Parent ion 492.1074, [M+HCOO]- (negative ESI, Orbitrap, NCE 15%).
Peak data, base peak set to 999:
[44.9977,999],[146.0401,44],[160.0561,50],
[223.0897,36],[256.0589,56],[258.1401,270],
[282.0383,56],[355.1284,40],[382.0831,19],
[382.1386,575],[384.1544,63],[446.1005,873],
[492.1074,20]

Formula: C21H22FN3O3S2
Groups: amide, sulfonamide, benzene ring, thiophene, aryl fluoride
Smiles: CC1=C(c2ccc(F)cc2)S(=O)(=O)N=C1N1CCCN(C(=O)Cc2ccsc2)CC1
Name: 1-{4-[5-(4-FLUOROPHENYL)-4-METHYL-1,1-DIOXIDO-3-ISOTHIAZOLYL]-1,4-DIAZEPAN-1-YL}-2-(3-THIENYL)ETHANONE
